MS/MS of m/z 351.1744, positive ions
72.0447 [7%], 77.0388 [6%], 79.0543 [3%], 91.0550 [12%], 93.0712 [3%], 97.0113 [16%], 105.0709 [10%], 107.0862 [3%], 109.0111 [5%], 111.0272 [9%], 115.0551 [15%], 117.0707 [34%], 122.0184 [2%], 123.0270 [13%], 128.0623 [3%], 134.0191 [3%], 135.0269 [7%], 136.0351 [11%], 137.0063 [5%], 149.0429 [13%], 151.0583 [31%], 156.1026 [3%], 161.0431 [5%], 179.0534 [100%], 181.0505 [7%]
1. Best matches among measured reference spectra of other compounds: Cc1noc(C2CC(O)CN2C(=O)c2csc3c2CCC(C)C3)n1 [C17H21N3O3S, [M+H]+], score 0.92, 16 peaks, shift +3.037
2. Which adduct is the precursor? [M+H]+
3. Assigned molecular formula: C18H26N2O3S
4. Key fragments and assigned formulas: 179.0534 C10H11OS+; 151.0583 C9H11S+; 149.0429 C9H9S+; 136.0351 C8H8S+; 135.0269 C8H7S+; 123.0270 C7H7S+; 111.0272 C6H7S+; 97.0113 C5H5S+
5. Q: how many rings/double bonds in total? 7
6. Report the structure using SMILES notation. CC1CCc2c(C(=O)NCC3CCC(C(=O)N(C)C)O3)csc2C1
7. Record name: N,N-dimethyl-5-{[(6-methyl-4,5,6,7-tetrahydro-1-benzothiophen-3-yl)formamido]methyl}oxolane-2-carboxamide
8. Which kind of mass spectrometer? Bruker timsTOF Pro 2
9. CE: 60 eV
10. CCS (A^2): 187.2
